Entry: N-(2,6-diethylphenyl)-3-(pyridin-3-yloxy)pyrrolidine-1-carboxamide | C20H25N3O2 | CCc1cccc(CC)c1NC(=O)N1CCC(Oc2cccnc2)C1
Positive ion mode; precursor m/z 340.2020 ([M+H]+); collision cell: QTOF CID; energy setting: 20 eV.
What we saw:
# MAJOR, > 30 %
191.082 245.166 340.202
# MODERATE, 5–30 %
96.045 165.103
# MINOR, ≤ 5 %
163.051
